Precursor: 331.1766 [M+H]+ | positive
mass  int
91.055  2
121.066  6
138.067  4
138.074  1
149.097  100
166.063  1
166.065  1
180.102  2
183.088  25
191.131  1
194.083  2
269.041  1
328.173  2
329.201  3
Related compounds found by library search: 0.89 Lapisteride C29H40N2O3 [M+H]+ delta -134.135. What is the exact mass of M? 330.1692. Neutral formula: C17H22N4O3. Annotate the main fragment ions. 183.088 C7H11N4O2+, 149.097 C10H13O+, 138.067 C6H8N3O+. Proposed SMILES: COc1ccccc1C(C)(C)NC(=O)C(=O)Nc1cc(C)n(C)n1. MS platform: Bruker timsTOF Pro 2. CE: 20 eV. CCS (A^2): 256.7.
